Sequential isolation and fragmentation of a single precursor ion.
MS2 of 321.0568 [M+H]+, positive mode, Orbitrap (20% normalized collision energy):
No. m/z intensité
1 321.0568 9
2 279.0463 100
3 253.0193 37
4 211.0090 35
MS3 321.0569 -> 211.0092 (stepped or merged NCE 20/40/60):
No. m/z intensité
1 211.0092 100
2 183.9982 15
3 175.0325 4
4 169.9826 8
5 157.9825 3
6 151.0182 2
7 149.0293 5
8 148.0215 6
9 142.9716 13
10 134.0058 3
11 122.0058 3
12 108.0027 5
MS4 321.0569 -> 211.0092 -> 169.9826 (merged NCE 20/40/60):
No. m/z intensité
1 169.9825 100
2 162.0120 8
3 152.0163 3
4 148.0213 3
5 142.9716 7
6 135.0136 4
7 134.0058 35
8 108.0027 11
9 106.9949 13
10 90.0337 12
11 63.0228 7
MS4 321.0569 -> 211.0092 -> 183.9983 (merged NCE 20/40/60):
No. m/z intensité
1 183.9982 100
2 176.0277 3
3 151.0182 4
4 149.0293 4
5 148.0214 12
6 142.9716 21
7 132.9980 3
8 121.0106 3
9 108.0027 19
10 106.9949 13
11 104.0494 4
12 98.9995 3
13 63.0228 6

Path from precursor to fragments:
C14H14ClN4OS+ -(C5H6N2O)-> C9H8ClN2S+ -(C2H3N)-> C7H5ClNS+
C14H14ClN4OS+ -(C5H6N2O)-> C9H8ClN2S+ -(CHN)-> C8H7ClNS+
FORMULA	C14H13ClN4OS
SMILES	s1c(N(CCn2cccn2)C(C)=O)nc2c(Cl)cccc12
